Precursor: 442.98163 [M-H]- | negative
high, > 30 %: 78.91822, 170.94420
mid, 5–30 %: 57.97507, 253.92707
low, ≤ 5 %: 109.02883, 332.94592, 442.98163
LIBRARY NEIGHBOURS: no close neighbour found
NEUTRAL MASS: 443.9892
FORMULA: C18H13BrN4O3S
FRAGMENTS: 109.02883 C6H5O2-, 78.91822 Br-
SMILES: Brc1ccc(OCc2nnc3sc(C4COc5ccccc5O4)nn23)cc1
INSTRUMENT: Orbitrap ID-X
COLLISION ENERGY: merged NCE 15/20/60
